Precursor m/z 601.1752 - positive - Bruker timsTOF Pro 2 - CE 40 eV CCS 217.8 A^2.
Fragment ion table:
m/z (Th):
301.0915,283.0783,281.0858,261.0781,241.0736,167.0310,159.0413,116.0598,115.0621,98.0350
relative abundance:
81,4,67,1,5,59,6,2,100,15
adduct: [2M+H]+
neutral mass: 300.0834
precursor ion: C24H23F6N8O4+
fragments: 115.0621 C3H7N4O+, 98.0350 C3H4N3O+
formula: C12H11F3N4O2
rdbe: 8
groups: amide; benzene ring; trifluoromethyl
smiles: O=C(Cc1ccc(C(F)(F)F)cc1)NCc1n[nH]c(=O)[nH]1
name: N-[(5-oxo-4,5-dihydro-1H-1,2,4-triazol-3-yl)methyl]-2-[4-(trifluoromethyl)phenyl]acetamide
